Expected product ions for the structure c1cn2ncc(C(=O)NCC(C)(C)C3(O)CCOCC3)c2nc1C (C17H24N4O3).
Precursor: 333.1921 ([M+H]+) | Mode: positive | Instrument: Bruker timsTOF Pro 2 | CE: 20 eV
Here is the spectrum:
strong (>30%): 160.0513 [C8H6N3O+] 189.0778 [C9H9N4O+]
medium (5-30%): 315.1830 [C17H23N4O2+] 333.1925 [C17H25N4O3+]
weak (<5%): 177.0778 [C8H9N4O+] 285.1703 [C16H21N4O+]
CCS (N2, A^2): 180.6
